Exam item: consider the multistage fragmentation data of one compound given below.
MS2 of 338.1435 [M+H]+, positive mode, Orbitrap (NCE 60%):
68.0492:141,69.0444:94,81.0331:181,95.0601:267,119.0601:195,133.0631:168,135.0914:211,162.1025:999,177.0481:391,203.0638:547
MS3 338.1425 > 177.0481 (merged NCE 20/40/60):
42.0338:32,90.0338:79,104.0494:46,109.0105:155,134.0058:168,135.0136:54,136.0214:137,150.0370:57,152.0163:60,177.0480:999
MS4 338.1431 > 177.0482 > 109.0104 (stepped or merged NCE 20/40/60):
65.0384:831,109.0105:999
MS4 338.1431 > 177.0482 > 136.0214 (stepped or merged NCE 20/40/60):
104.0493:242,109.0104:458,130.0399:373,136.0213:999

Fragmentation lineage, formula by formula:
C18H20N5S+ -(C9H11N3)-> C9H9N2S+ -(C2H3N)-> C7H6NS+
{"formula": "C18H19N5S", "smiles": "c1ccc2snc(N3CCN(c4ccnc(C5CC5)n4)CC3)c2c1", "name": "3-[4-(2-cyclopropylpyrimidin-4-yl)piperazin-1-yl]-1,2-benzothiazole"}
